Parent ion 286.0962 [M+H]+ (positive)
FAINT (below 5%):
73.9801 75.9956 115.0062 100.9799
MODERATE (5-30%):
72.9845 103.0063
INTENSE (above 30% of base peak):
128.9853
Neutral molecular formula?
C12H16ClN3O3
Which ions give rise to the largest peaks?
128.9853 C4H2ClN2O+; 103.0063 C3H4ClN2+
Inferred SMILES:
CCn1ncc(Cl)c1C(=O)N(CC(=O)O)C1CCC1
Instrument:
Bruker timsTOF Pro 2
Which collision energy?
60 eV
CCS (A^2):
161.7
